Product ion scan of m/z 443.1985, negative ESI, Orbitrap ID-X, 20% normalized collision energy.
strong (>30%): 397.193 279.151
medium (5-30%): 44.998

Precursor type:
[M+HCOO]-
Possible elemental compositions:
C20H32Cl2N4 (-0.3 ppm), C13H25F3N8O3 (+0.3 ppm), C23H27FN2O3 (-0.7 ppm); 42 CHNOPSFCl formulas within 5 ppm
Elemental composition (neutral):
C23H27FN2O3
Can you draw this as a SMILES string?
CC(O)(CNC(=O)C1CCCN(C(=O)Cc2ccccc2)C1)c1ccc(F)cc1
